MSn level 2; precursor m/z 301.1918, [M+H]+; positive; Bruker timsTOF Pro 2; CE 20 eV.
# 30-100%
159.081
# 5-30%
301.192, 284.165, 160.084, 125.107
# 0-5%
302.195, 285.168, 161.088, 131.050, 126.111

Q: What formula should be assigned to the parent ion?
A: C18H25N2O2+
Q: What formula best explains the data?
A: C18H24N2O2
Q: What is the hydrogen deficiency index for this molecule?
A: 8
Q: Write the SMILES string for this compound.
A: NC(=O)C1CCCC(NC(=O)c2ccc(C3CCC3)cc2)C1
Q: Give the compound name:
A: N-(3-carbamoylcyclohexyl)-4-cyclobutylbenzamide
